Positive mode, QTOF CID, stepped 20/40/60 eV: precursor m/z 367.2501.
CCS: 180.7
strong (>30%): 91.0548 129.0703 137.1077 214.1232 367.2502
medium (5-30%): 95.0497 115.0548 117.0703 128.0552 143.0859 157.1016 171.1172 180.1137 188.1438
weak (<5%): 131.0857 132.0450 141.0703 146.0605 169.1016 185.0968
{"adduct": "[M+H]+", "neutral_mass": "366.2420", "precursor_ion": "C22H31N4O+", "fragments": "214.1232 C14H16NO+; 157.1016 C12H13+; 137.1077 C8H13N2+; 129.0703 C10H9+; 91.0548 C7H7+", "diagnostic_ions": "91.0548 = benzyl/tropylium", "formula": "C22H30N4O", "rdbe": "10", "groups": "urea, benzene ring, pyrrolidine, pyrazole", "smiles": "Cc1nn(C)c(C)c1CCNC(=O)N1CC(c2ccccc2)C2CCCC21"}
